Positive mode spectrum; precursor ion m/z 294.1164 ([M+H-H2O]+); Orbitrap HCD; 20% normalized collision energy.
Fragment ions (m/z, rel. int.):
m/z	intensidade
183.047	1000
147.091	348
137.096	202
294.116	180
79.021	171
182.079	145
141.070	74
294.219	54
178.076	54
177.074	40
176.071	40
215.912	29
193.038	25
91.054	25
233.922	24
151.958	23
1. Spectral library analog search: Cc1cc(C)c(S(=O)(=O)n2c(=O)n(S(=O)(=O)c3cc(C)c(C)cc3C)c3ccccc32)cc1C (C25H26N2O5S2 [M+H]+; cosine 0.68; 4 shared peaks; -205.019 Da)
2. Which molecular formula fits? C15H21NO4S
3. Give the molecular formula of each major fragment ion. 183.047 C9H11O2S+
4. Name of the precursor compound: rac-(1R,3S)-3-[4-(propan-2-yl)benzenesulfonamido]cyclopentane-1-carboxylic acid
5. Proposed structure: CC(C)c1ccc(S(=O)(=O)NC2CCC(C(=O)O)C2)cc1
